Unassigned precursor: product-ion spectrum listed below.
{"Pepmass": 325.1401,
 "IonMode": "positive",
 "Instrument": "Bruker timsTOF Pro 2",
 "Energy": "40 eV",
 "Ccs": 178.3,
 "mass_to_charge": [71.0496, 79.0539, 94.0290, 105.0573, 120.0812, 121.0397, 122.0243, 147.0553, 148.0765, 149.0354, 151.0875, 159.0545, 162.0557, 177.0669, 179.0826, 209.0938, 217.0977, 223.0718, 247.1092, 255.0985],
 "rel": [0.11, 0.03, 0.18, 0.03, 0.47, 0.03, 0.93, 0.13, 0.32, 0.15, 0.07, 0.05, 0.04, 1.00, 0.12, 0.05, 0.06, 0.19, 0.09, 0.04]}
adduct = [M+H]+
formula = C15H20N2O6
smiles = C1(Oc2cc(C(=O)NC(CCOC)C(=O)O)ccn2)CCOC1
